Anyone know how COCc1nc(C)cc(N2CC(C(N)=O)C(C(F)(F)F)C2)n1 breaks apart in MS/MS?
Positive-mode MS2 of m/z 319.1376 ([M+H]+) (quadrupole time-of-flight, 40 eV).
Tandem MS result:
**strong (> 30 %)** 107.0610, 181.0591 [C6H8F3N2O+], 243.0985, 319.1384 [C13H18F3N4O2+]
**medium (5–30 %)** 138.0532 [C5H7F3N+], 174.1035, 219.1051, 229.0589 [C10H8F3N2O+], 239.1116, 242.0907 [C11H11F3N3+], 287.1123 [C12H14F3N4O+], 302.1114 [C13H15F3N3O2+]
